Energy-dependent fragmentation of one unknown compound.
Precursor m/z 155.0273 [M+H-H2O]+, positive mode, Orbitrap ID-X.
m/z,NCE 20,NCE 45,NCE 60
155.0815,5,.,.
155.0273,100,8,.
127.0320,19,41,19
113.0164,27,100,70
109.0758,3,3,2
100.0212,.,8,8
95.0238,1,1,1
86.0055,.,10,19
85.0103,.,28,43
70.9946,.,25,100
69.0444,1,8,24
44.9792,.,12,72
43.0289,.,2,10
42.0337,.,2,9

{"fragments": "127.0320 C5H7N2S+; 113.0164 C4H5N2S+; 86.0055 C3H4NS+", "formula": "C6H8N2O2S", "name": "3-(2-amino-1,3-thiazol-4-yl)propanoic acid", "smiles": "Nc1nc(CCC(=O)O)cs1"}
